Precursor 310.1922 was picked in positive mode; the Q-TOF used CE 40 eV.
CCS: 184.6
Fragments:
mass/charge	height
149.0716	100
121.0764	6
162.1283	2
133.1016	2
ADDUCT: [M+H]+
NEUTRAL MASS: 309.1841
FORMULA: C19H23N3O
FRAGMENTS: 149.0716 C8H9N2O+; 121.0764 C7H9N2+
SMILES: Cc1cc(C)c2c(c1)CCN(C(=O)Nc1ccc(C)nc1C)C2
